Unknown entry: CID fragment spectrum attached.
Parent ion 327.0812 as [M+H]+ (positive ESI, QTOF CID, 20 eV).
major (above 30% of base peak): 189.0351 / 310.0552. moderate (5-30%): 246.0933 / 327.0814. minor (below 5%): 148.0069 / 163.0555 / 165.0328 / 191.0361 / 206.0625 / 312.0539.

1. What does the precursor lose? H3N (ammonia) to 310.0552
2. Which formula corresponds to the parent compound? C14H15FN2O4S
3. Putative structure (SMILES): c1(-c2ccc(C(=O)NCCCS(N)(=O)=O)o2)ccccc1F
4. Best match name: 5-(2-fluorophenyl)-N-(3-sulfamoylpropyl)furan-2-carboxamide
